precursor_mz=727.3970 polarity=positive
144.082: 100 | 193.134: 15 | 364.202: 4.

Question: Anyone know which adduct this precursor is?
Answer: [2M+H]+
Question: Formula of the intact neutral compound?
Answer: C22H25N3O2
Question: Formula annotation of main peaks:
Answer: 364.202 C22H26N3O2+; 193.134 C11H17N2O+; 144.082 C10H10N+
Question: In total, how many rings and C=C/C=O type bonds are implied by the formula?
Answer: 12
Question: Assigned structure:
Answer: CC(C)CC(=O)Nc1ccc(NC(=O)Cc2cn(C)c3ccccc23)cc1
Question: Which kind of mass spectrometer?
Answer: Bruker timsTOF Pro 2
Question: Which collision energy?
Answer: 60 eV
Question: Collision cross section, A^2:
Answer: 281.3
